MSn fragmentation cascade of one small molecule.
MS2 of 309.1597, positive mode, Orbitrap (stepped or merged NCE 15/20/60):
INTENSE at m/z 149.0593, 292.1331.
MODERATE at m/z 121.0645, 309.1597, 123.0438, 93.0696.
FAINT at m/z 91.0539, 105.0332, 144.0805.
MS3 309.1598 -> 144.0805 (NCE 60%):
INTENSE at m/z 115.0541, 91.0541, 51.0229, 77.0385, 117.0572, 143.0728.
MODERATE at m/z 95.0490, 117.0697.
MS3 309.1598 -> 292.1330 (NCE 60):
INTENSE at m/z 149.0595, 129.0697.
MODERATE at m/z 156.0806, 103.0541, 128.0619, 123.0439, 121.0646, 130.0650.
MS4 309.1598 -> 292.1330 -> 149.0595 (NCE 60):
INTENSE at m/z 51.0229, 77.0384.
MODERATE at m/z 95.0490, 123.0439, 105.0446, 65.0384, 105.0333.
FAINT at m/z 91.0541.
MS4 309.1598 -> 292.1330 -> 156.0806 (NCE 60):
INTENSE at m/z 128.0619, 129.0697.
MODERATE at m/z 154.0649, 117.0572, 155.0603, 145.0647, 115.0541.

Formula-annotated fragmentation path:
C19H21N2O2+ -(C9H11NO2)-> C10H10N+
C19H21N2O2+ -(H3N)-> C19H18NO2+ -(C10H9N)-> C9H9O2+
C19H21N2O2+ -(H3N)-> C19H18NO2+ -(C8H8O2)-> C11H10N+
What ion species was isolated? [M+H]+. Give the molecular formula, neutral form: C19H20N2O2. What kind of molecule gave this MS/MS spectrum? Indoles and derivatives / Tryptamines and derivatives. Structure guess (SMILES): c1ccc2c(CCNCc3ccc4c(c3)OCCO4)c[nH]c2c1.
